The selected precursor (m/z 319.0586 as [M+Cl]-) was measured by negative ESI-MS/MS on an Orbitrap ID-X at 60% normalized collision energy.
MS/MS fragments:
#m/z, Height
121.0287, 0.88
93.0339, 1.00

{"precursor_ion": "C13H16ClO7-", "formula": "C13H16O7", "rdbe": "6", "class": "Organic oxygen compounds > Organooxygen compounds", "np_class": "Shikimates and Phenylpropanoids; Phenolic acids (C6-C1); Simple phenolic acids", "smiles": "O=Cc1ccccc1OC1OC(CO)C(O)C(O)C1O", "name": "Helicin"}
